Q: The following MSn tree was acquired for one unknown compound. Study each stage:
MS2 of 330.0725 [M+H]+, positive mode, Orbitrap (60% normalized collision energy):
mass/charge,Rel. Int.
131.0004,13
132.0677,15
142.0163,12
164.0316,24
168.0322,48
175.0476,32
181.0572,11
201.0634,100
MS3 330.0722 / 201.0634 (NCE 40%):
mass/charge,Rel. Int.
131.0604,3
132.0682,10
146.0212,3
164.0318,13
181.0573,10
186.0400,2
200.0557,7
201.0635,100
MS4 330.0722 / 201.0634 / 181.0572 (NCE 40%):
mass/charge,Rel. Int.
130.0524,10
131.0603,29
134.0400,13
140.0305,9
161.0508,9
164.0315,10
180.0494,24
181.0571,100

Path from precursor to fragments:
C13H12ClF3N5+, minus C4H4ClN3 gives C9H8F3N2+, minus FH gives C9H7F2N2+
1. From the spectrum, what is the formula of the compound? C13H11ClF3N5
2. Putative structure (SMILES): FC(F)(F)c1ccnc(N2CC(Nc3ncc(Cl)cn3)C2)c1
